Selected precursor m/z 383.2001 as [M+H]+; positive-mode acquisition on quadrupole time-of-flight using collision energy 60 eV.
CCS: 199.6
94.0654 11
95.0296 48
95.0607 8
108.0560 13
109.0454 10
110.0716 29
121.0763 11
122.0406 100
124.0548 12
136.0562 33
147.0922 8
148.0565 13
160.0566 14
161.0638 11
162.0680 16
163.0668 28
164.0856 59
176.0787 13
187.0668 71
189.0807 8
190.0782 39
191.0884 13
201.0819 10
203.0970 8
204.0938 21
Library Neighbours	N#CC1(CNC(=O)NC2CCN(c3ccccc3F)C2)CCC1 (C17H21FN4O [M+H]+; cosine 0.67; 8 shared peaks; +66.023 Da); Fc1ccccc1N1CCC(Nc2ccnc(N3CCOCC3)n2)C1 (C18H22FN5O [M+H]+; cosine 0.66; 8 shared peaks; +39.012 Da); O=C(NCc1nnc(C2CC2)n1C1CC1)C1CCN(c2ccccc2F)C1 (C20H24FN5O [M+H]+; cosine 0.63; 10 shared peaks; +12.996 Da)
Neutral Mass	382.1917
Formula	C20H23FN6O
Fragments	190.0782 C10H9FN3+, 187.0668 C11H8FN2+, 163.0668 C9H8FN2+, 110.0716 C5H8N3+, 95.0296 C6H4F+
Diagnostic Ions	109.0454 = fluorobenzyl
Smiles	C1CC(Nc2cnn(-c3ccc(F)cc3)c2CCC)C(=O)N1c1cnn(C)c1
